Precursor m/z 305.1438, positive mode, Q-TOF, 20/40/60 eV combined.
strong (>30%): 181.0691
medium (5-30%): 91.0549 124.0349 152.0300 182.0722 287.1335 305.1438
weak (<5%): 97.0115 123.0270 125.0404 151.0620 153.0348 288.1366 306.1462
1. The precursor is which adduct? [M+H]+
2. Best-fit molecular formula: C15H20N4OS
3. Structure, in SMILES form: CCCc1sc(C(=O)NCc2nccc(N)n2)cc1CC
